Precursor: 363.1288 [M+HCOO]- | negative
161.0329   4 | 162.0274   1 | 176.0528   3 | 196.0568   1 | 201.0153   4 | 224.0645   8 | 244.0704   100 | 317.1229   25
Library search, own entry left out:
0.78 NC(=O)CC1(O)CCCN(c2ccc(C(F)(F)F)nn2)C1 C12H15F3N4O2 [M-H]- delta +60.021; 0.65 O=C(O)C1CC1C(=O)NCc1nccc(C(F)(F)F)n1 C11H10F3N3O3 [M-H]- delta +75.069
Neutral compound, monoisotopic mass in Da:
318.1304
Possible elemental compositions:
C13H17F3N4O2 (+0.7 ppm), C11H14N10O2 (+1.5 ppm), C13H25F3OS2 (+2.2 ppm), C10H18F4N4O3 (-2.8 ppm); 48 CHNOPSFCl formulas within 10 ppm
Suggest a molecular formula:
C13H17F3N4O2
The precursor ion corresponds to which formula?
C14H18F3N4O4-
What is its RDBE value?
6
Functional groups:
amide, alcohol, piperidine, trifluoromethyl
Structure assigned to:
2-{3-hydroxy-1-[6-(trifluoromethyl)pyridazin-3-yl]piperidin-3-yl}-N-methylacetamide
2D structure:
CNC(=O)CC1(O)CCCN(c2ccc(C(F)(F)F)nn2)C1
Instrument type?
Bruker timsTOF Pro 2
CE:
20/40/60 eV combined
Collision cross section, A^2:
177.3
